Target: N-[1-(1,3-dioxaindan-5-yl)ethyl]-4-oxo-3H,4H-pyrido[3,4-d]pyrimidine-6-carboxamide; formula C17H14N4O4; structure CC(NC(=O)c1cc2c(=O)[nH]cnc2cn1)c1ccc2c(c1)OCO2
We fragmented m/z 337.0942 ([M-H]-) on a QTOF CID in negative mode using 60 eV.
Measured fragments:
90.0223 <11>
103.0302 <9>
118.0411 <7> (C6H4N3-)
119.0250 <10>
120.0456 <14> (C7H6NO-)
145.0282 <100> (C9H5O2-)
146.0365 <98> (C7H4N3O-)
171.0309 <16> (C8H3N4O-)
CCS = 187.4
